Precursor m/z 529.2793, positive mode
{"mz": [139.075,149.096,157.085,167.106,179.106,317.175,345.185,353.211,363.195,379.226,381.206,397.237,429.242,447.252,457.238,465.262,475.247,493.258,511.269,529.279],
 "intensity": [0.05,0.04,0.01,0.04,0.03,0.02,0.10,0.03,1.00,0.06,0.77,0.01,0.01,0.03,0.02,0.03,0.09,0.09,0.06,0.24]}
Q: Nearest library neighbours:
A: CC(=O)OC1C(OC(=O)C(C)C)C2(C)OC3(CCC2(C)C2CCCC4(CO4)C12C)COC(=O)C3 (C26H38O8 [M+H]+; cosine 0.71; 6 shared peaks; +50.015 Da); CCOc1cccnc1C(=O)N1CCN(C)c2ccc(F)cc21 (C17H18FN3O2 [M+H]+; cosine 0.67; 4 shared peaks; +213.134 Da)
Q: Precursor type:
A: [M+H]+
Q: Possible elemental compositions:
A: C30H40O8 (-0.6 ppm), C24H49O6PS2 (+2.3 ppm), C19H41F4N4O6P (+3.9 ppm), C21H45N4O7PS (-5.0 ppm); 126 CHNOPSFCl formulas within 5 ppm
Q: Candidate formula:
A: C30H40O8
Q: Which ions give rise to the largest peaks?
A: 493.258 C30H37O6+, 475.247 C30H35O5+, 381.206 C24H29O4+, 363.195 C24H27O3+, 345.185 C24H25O2+
Q: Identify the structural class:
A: Lipids and lipid-like molecules / Steroids and steroid derivatives
Q: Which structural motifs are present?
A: carboxylic acid; ketone; alcohol; steroid-type tetracycle
Q: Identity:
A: Deacetyl ganoderic acid F
Q: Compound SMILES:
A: CC(CC(=O)CC(C)C1CC(=O)C2(C)C3=C(C(=O)C(O)C12C)C1(C)CCC(=O)C(C)(C)C1CC3=O)C(=O)O
Q: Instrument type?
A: Orbitrap ID-X
Q: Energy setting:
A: 20% (normalized)
